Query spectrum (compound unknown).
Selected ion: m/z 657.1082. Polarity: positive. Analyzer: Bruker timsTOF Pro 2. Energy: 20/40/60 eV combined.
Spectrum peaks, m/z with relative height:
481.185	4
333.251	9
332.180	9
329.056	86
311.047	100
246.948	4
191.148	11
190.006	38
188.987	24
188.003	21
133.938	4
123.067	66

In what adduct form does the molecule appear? [2M+H]+. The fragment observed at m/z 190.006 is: C10H5ClNO+. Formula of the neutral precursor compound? C13H14Cl2N4O2. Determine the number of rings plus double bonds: 8. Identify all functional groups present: amide; alcohol; benzene ring; aryl chloride. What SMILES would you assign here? Cc1n[nH]c(CC(=O)NC(CO)c2c(Cl)cccc2Cl)n1. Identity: N-[1-(2,6-dichlorophenyl)-2-hydroxyethyl]-2-(3-methyl-1H-1,2,4-triazol-5-yl)acetamide.
